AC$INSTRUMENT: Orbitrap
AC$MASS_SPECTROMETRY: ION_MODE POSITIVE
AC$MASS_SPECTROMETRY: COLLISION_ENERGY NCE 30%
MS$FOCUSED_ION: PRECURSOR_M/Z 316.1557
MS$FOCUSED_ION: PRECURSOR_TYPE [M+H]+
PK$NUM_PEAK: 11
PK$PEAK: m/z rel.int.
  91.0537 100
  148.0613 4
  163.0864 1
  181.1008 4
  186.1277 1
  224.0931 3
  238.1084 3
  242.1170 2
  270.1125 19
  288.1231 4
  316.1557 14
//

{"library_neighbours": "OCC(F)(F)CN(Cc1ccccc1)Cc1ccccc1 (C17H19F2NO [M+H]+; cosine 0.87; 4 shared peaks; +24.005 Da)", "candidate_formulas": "C19H17N5 (+0.1 ppm), C11H27ClN3O3P (+1.8 ppm), C9H26N5O3PS (-3.1 ppm), C16H18FN5O (-3.5 ppm), C10H26ClN5O2S (-3.6 ppm); 17 CHNOPSFCl formulas within 5 ppm", "formula": "C19H17N5", "diagnostic_ions": "91.0537 = benzyl/tropylium", "groups": "nitrile; benzene ring; pyrimidine", "smiles": "N#Cc1cnc(N(Cc2ccccc2)Cc2ccccc2)nc1N"}
